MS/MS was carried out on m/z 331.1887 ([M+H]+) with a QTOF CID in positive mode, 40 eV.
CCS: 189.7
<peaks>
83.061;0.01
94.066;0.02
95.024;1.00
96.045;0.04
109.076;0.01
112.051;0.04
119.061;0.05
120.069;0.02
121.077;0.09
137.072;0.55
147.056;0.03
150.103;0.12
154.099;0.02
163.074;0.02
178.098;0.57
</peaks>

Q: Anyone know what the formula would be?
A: C16H22N6O2
Q: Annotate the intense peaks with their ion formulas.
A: 178.098 C9H12N3O+, 137.072 C7H9N2O+, 95.024 C4H3N2O+
Q: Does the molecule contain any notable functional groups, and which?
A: amide; lactam; pyrazole
Q: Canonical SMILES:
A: CC(C)n1cc(C(=O)NC2CC(=O)N(C)C2c2ccnn2C)cn1
